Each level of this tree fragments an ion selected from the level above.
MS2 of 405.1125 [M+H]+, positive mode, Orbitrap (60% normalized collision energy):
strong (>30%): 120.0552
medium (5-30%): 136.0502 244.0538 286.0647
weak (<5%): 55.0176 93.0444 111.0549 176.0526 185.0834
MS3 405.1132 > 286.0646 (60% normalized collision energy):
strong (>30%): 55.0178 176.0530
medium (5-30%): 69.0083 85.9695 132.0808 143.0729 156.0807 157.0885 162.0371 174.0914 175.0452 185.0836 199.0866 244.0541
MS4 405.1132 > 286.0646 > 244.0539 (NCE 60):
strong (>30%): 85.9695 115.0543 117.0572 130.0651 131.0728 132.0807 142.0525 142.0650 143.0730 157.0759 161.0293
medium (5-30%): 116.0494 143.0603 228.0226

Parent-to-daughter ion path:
C20H17N6O2S+ -(C6H5N3)-> C14H12N3O2S+ -(C2H2O)-> C12H10N3OS+
1. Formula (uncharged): C20H16N6O2S
2. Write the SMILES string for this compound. Cc1sc(NC(=O)c2nccn3ccnc23)nc1-c1ccc2c(c1)CCC(=O)N2
